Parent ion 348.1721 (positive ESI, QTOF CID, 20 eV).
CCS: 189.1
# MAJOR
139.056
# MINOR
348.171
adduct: [M+H]+
neutral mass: 347.1645
candidate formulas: C18H22FN3O3 (+0.9 ppm), C15H27Cl2N5 (+1.4 ppm), C14H26F4NO2P (+3.2 ppm), C16H27FNO4P (-3.9 ppm), C21H21N3O2 (+4.2 ppm); 49 CHNOPSFCl formulas within 10 ppm
formula: C18H22FN3O3
rdbe: 9
smiles: COc1ccc(CN2CCN(C(=O)c3c(C)noc3C)CC2)cc1F
